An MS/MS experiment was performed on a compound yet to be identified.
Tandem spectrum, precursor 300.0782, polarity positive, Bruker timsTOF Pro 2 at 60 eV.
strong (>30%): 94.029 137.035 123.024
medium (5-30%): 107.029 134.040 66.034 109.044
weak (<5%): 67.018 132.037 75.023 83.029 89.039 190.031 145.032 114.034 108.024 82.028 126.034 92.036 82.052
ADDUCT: [M+H]+
FORMULA: C15H10FN3O3
SMILES: O=C(Nc1ncccc1O)c1cc(-c2ccccc2F)on1
